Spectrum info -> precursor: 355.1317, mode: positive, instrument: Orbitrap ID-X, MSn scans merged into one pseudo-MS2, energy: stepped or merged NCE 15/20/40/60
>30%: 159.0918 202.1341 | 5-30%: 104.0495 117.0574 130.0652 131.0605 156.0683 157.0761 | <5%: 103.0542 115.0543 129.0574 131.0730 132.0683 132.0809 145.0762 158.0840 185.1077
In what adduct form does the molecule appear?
[M+H]+
MolecularFormula:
C19H19ClN4O
Molecular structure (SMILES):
O=C(Nc1ccc(Cl)cc1)N1CCN(c2cccc3[nH]ccc23)CC1
